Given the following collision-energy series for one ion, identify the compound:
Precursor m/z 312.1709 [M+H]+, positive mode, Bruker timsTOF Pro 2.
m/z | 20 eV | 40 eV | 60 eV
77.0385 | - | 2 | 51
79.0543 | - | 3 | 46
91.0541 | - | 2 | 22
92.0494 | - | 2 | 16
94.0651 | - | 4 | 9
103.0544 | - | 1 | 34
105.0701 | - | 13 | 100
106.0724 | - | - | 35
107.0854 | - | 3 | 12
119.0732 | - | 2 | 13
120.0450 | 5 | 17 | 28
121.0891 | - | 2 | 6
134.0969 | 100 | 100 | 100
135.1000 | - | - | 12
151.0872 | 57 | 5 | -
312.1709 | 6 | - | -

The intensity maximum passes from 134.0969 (C9H12N+) at low energy to 105.0701 (C8H9+) at high energy.
Fragments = 151.0872 C8H11N2O+; 134.0969 C9H12N+; 120.0450 C7H6NO+; 119.0732 C8H9N+; 107.0854 C8H11+; 105.0701 C8H9+; 103.0544 C8H7+; 92.0494 C6H6N+
Formula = C18H21N3O2
Smiles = CNC(=O)c1ccc(NC(=O)CNc2cccc(C)c2C)cc1
